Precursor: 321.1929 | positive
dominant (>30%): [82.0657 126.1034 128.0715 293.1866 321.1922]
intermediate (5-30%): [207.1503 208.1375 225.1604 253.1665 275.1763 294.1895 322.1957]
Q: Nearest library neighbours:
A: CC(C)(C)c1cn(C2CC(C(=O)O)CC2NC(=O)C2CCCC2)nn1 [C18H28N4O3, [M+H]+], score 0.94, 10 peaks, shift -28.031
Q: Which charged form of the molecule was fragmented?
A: [M+H]+
Q: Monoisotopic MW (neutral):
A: 320.1848
Q: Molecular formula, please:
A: C16H24N4O3
Q: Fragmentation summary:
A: 253.1665 C12H21N4O2+; 128.0715 C6H10NO2+; 126.1034 C6H12N3+; 82.0657 C5H8N+
Q: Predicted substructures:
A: carboxylic acid, amide
Q: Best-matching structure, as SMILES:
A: CC(C)(C)c1cn(C2CC(C(=O)O)CC2NC(=O)C2CC2)nn1
Q: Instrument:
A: Bruker timsTOF Pro 2
Q: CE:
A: stepped 20/40/60 eV
Q: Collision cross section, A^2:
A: 175.5
